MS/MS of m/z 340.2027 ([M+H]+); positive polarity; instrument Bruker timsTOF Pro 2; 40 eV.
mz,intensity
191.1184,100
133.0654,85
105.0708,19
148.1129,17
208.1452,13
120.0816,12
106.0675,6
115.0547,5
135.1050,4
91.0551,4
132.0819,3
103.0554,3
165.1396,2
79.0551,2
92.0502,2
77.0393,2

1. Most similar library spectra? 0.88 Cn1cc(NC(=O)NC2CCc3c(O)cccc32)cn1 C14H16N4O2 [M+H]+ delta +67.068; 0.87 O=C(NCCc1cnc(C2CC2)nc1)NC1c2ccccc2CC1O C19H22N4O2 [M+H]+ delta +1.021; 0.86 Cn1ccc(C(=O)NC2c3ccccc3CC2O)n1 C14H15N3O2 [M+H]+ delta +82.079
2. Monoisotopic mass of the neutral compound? 339.1947
3. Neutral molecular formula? C20H25N3O2
4. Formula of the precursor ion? C20H26N3O2+
5. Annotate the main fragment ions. 208.1452 C11H18N3O+, 191.1184 C11H15N2O+, 148.1129 C10H14N+, 133.0654 C9H9O+, 105.0708 C8H9+
6. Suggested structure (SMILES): CC(C)C(CNC(=O)NC1c2ccccc2CC1O)c1cccnc1
